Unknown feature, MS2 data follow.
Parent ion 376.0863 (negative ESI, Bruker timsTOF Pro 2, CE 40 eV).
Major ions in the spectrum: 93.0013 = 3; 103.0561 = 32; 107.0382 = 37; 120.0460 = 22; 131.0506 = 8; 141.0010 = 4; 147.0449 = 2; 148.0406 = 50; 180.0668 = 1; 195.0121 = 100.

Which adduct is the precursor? [M-H]-. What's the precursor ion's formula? C18H18NO6S-. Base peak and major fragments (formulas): 195.0121 C9H7O3S-; 148.0406 C8H6NO2-; 107.0382 C6H5NO-. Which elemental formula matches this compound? C18H19NO6S. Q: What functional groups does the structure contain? ester, amide, methoxy, benzene ring. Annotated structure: CCS(=O)(=O)c1ccccc1C(=O)Nc1cccc(OCC(=O)OC)c1. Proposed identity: methyl 2-{3-[2-(ethanesulfonyl)benzamido]phenoxy}acetate.
